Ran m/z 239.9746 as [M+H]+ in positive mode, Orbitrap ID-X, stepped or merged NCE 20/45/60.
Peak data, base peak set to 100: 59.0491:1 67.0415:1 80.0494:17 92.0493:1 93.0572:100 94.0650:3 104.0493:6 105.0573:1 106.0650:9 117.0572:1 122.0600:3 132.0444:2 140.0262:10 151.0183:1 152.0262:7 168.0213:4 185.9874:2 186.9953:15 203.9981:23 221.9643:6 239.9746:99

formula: C8H8Cl3NO
groups: alcohol; pyridine
smiles: OC(Cc1ccncc1)C(Cl)(Cl)Cl
name: PETCM
